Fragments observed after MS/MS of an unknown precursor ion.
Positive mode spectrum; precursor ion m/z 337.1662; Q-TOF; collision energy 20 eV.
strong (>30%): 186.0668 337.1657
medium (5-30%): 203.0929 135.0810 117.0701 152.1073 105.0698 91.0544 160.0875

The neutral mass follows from [M+H]+ as 337.1662 - 1.0073 = 336.1589 Da.
Formula: C19H20N4O2, +0.9 ppm, RDBE 12 (one of 44 candidates at 10 ppm).
MS2 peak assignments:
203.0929 C10H11N4O+, loss of C9H10O
186.0668 C10H8N3O+, loss of C9H13NO
152.1073 C9H14NO+, loss of C10H7N3O
135.0810 C9H11O+, loss of C10H10N4O
117.0701 C9H9+, loss of C10H12N4O2
For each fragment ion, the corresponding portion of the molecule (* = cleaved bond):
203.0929 *NC(=O)Nc1cnn(-c2ccccc2)c1
186.0668 *C(=O)Nc1cnn(-c2ccccc2)c1
152.1073 *NC(CCO)c1ccccc1
135.0810 *C(CCO)c1ccccc1
The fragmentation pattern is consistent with O=C(Nc1cnn(-c2ccccc2)c1)NC(CCO)c1ccccc1, formula C19H20N4O2.
